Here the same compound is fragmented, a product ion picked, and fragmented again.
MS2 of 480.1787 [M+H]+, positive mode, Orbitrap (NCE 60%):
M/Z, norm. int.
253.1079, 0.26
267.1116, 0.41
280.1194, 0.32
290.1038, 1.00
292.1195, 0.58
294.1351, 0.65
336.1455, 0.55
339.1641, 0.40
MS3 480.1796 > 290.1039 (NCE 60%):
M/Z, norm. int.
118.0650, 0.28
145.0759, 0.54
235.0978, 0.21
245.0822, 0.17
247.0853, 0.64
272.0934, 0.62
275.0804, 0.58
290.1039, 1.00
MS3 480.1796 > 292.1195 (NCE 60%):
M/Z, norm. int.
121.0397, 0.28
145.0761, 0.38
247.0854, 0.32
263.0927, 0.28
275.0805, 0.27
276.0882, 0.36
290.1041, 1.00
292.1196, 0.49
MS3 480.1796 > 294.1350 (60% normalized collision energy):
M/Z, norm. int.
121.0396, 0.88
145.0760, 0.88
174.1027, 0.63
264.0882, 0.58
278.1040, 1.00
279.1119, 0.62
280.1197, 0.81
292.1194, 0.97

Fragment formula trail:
C25H27ClN5O3+ -(C9H15ClO2)-> C16H12N5O+
C25H27ClN5O3+ -(C9H13ClO2)-> C16H14N5O+
C25H27ClN5O3+ -(C9H11ClO2)-> C16H16N5O+
FORMULA	C25H26ClN5O3
SMILES	Cc1cc(N2CCOCC2)cc2[nH]c(-c3c(NCC(O)c4cccc(Cl)c4)cc[nH]c3=O)nc12
